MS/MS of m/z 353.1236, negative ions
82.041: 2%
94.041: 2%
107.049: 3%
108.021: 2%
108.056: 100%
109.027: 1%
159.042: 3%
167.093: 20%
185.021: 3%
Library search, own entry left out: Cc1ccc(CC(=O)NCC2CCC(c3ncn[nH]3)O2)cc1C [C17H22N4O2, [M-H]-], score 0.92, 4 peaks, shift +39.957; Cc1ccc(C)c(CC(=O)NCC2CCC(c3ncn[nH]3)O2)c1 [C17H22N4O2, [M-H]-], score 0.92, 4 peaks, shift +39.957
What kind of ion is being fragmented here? [M-H]-
Neutral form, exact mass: 354.1304
Formula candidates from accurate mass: C16H17F3N4O2 (+1.5 ppm), C10H19FN6O7 (+2.7 ppm), C16H25F3OS2 (+2.8 ppm); 84 CHNOPSFCl formulas within 10 ppm
Which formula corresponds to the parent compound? C16H17F3N4O2
Best-matching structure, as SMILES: n1cnc(C2CCC(CNC(=O)Cc3ccccc3C(F)(F)F)O2)[nH]1
Identify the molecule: N-{[(2R,5S)-5-(1H-1,2,4-triazol-5-yl)oxolan-2-yl]methyl}-2-[2-(trifluoromethyl)phenyl]acetamide
MS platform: Bruker timsTOF Pro 2
Collision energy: 60 eV
CCS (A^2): 175.3
